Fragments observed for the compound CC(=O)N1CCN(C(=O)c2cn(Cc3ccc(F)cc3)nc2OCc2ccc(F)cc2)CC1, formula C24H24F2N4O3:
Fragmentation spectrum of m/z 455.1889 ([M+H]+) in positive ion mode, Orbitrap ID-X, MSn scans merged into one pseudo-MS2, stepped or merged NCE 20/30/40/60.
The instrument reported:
  57.013  203
  59.029  69
  63.023  103
  83.029  438
  89.038  33 [C7H5+]
  109.044  999 [C7H6F+]
  113.070  42 [C5H9N2O+]
  219.056  25 [C11H8FN2O2+]
  237.140  25
  327.094  20 [C18H13F2N2O2+]
  345.104  76
  455.189  66 [C24H25F2N4O3+]
